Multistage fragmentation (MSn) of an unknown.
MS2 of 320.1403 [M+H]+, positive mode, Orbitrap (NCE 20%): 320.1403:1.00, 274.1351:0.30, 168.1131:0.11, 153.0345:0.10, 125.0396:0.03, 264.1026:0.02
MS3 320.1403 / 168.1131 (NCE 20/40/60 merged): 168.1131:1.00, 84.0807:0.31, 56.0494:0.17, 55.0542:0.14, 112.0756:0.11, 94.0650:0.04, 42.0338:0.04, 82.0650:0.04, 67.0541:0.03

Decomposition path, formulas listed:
C16H19FN3O3+, minus C8H5FO2 gives C8H14N3O+
Top-ranked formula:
C16H18FN3O3
Tentative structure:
C1CC(c2nc(C)no2)CCN1C(C(=O)O)c1ccccc1F
